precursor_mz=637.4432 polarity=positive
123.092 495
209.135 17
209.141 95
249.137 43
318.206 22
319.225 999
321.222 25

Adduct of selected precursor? [2M+H]+
Calculate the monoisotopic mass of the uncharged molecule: 318.2168
Elemental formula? C16H26N6O
PRECURSOR_FORMULA: C32H53N12O2+
Structure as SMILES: CC(C)n1cncc1CN1CCCC(O)(Cc2nncn2C)C1
MS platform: Bruker timsTOF Pro 2
Which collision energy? 40 eV
CCS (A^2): 241.4
